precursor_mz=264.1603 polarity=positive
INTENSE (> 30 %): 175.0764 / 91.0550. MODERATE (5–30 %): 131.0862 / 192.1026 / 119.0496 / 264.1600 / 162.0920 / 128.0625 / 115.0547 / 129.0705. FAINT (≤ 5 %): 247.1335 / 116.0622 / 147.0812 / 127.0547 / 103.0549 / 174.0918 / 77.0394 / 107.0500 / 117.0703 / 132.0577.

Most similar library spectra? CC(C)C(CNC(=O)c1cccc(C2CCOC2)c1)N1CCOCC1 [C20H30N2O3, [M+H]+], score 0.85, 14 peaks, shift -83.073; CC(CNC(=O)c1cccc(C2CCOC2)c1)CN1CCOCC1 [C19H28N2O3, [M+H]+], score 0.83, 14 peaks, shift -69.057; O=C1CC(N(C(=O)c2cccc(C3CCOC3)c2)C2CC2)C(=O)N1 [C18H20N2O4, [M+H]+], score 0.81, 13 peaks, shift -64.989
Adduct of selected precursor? [M+H]+
Candidate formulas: C8H21N7OS (+0.7 ppm), C15H21NO3 (+3.3 ppm), C13H23F2NS (+4.2 ppm), C8H18FN7O2 (+9.2 ppm); 9 CHNOPSFCl formulas within 10 ppm
Proposed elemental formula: C15H21NO3
Q: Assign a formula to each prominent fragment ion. 192.1026 C11H14NO2+, 175.0764 C11H11O2+, 162.0920 C10H12NO+, 131.0862 C10H11+, 128.0625 C10H8+, 119.0496 C8H7O+, 115.0547 C9H7+, 91.0550 C7H7+
Putative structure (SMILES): CC(C)(CO)NC(=O)c1cccc(C2CCOC2)c1
Instrument: Bruker timsTOF Pro 2
CE: 20/40/60 eV combined
CCS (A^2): 164.5
